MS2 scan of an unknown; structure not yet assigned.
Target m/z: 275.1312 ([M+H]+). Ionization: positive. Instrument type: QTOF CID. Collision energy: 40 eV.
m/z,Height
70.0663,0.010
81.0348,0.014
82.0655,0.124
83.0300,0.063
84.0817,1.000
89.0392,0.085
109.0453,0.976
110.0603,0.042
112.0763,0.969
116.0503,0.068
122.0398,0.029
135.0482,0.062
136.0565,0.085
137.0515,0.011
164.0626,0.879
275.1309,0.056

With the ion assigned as [M+H]+, the free molecule has mass 275.1312 - 1.0073 = 274.1239.
Note: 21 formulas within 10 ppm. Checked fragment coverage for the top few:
C11H16F2N4O2 -0.8 ppm, 78%
C12H20FN2O2P -2.6 ppm, 98%
C14H15FN4O +3.4 ppm, 99%
C11H19FN4OS -8.9 ppm, 78%
The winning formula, C14H15FN4O, shows a +3.4 ppm deviation and RDBE 9.
Product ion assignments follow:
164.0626 C8H7FN3+, loss of C6H9NO
112.0763 C6H10NO+, loss of C8H6FN3
110.0603 C6H8NO+, loss of C8H8FN3
109.0453 C7H6F+, loss of C7H10N4O; fluorobenzyl
84.0817 C5H10N+, loss of C9H6FN3O; tetrahydropyridinium (piperidine type)
82.0655 C5H8N+, loss of C9H8FN3O
Final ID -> CN1CCCC(n2cc(-c3ccccc3F)nn2)C1=O | C14H15FN4O
